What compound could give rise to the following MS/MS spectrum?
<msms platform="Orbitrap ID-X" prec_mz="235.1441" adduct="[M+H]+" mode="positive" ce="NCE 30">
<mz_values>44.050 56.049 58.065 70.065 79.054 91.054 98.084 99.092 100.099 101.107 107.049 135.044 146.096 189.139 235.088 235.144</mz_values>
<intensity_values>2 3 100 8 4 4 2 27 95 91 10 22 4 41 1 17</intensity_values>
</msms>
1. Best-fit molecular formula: C13H18N2O2
2. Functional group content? carboxylic acid; tertiary amine; benzene ring; piperazine
3. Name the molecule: 2-(4-methylpiperazin-1-yl)-2-phenylacetic acid
4. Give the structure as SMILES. CN1CCN(C(C(=O)O)c2ccccc2)CC1
